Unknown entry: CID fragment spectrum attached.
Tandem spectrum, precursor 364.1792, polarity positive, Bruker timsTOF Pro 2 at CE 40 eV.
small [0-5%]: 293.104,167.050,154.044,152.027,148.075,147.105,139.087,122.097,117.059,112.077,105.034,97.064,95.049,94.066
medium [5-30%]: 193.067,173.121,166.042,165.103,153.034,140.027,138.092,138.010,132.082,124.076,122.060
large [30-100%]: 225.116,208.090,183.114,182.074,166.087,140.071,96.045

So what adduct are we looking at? [M+H]+. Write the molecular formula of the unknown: C19H26ClN3O2. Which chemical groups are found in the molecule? amide, lactam, aniline nitrogen, benzene ring, piperazine, aryl chloride. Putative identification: 5-{2-[4-(4-chlorophenyl)-2,2-dimethylpiperazin-1-yl]-2-oxoethyl}piperidin-2-one. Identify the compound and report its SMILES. N1CC(CC(=O)N2CCN(c3ccc(Cl)cc3)CC2(C)C)CCC1=O.
